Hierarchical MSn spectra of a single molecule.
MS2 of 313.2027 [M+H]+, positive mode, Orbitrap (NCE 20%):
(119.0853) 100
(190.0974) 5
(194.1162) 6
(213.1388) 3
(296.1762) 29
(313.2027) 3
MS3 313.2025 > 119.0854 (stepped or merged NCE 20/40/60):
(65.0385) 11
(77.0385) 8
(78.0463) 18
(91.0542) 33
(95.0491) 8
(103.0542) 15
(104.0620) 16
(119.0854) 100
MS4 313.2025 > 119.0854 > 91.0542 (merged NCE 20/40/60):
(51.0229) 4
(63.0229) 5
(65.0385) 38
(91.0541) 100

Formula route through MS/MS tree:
C18H25N4O+ -(C9H14N4O)-> C9H11+ -(C2H4)-> C7H7+
1. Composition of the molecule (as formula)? C18H24N4O
2. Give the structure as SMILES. C(C)c1cccc(CNC2CCC(=O)NC2c2cnn(C)c2)c1
3. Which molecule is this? rac-(5R,6S)-5-{[(3-ethylphenyl)methyl]amino}-6-(1-methyl-1H-pyrazol-4-yl)piperidin-2-one
